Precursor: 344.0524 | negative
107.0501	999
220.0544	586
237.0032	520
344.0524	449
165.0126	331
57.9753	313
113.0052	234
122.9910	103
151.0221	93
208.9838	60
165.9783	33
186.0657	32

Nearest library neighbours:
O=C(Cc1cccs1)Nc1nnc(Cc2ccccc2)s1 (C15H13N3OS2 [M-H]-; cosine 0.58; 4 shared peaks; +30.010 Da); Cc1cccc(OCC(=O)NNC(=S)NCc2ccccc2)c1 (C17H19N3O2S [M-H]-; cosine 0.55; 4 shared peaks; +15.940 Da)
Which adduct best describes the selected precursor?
[M-H]-
Which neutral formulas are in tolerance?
C7H12F5N3O7 (+0.4 ppm), C8H16F4NO7P (-1.1 ppm), C12H11F3N5O2P (-1.7 ppm), C8H16F5N3O2S2 (-2.1 ppm), C16H15N3O2S2 (-2.6 ppm); 53 CHNOPSFCl formulas within 5 ppm
What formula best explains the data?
C16H15N3O2S2
Key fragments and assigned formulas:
220.0544 C10H10N3OS-, 208.9838 C8H5N2OS2-, 122.9910 C6H3OS-, 113.0052 C3H3N3S-, 107.0501 C7H7O-
Assigned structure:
n1nc(NC(=O)Cc2cccs2)sc1COc1ccc(C)cc1
Instrument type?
Orbitrap ID-X
Which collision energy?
merged NCE 20/30/60
